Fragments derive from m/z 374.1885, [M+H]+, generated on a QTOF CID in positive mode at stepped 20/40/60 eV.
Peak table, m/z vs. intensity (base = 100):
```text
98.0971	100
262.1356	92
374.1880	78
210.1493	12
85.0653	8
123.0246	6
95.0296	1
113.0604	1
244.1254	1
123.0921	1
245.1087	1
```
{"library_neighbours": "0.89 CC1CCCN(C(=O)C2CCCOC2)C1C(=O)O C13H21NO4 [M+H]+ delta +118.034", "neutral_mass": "373.1802", "candidate_formulas": "C20H24FN3O3 (+2.8 ppm), C10H22F3N9O3 (+3.9 ppm), C15H27N5O4S (+7.6 ppm), C10H28ClN9O2S (+9.9 ppm); 69 CHNOPSFCl formulas within 10 ppm", "formula": "C20H24FN3O3", "smiles": "O=C(C1CCOCC1)N1CCCCCC1c1noc(-c2ccc(F)cc2)n1"}
